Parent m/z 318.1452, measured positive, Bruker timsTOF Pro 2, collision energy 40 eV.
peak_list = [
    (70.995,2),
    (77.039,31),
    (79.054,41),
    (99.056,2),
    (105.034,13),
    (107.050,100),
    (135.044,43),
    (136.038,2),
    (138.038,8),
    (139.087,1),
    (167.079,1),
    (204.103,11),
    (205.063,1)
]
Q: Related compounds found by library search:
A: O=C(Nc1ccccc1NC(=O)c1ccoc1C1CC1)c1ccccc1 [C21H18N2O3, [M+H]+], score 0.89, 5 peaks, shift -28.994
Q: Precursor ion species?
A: [M+H]+
Q: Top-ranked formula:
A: C16H19N3O4
Q: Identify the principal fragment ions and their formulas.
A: 204.103 C12H14NO2+, 135.044 C8H7O2+, 107.050 C7H7O+, 105.034 C7H5O+, 79.054 C6H7+, 77.039 C6H5+
Q: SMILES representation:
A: Cn1cc(OC2COCC2NC(=O)c2ccoc2C2CC2)cn1
